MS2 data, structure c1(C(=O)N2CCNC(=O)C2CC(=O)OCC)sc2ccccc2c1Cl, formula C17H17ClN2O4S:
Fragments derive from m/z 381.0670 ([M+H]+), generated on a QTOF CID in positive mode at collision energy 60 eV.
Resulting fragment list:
# peak_mz,Relative intensity,assignment
123.0000,0.13,
132.0033,0.06,C8H4S+
166.9723,0.61,C8H4ClS+
194.9673,1.00,C9H4ClOS+
